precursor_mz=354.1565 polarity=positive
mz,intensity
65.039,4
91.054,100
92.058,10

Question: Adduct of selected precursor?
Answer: [M+H]+
Question: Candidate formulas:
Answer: C18H19N5O3 (+1.2 ppm), C16H21F2N5S (+1.8 ppm), C14H27NO7S (-4.5 ppm), C15H29ClNO4P (-8.6 ppm), C13H17F2N9O (-9.0 ppm); 53 CHNOPSFCl formulas within 10 ppm
Question: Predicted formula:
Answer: C18H19N5O3
Question: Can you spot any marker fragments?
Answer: 91.054 = benzyl/tropylium
Question: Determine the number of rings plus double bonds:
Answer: 12
Question: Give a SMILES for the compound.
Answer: Cc1c(C(=O)N2CCC3(C2)NC(=O)NC3=O)cnn1Cc1ccccc1
Question: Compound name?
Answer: 7-(1-benzyl-5-methyl-1H-pyrazole-4-carbonyl)-1,3,7-triazaspiro[4.4]nonane-2,4-dione
Question: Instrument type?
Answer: Bruker timsTOF Pro 2
Question: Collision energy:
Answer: 60 eV
Question: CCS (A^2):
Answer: 189.0
